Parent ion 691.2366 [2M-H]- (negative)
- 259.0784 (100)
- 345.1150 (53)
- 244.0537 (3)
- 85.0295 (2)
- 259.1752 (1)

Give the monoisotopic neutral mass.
346.1217
Determine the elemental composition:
C19H19FO5
Write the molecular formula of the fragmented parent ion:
C38H37F2O10-
Proposed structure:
c1c(-c2cc3c(cc2OC(C)(C)C(=O)O)OCC3)ccc(F)c1OC
Instrument:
Bruker timsTOF Pro 2
CE:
20/40/60 eV combined
Collision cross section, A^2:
240.6
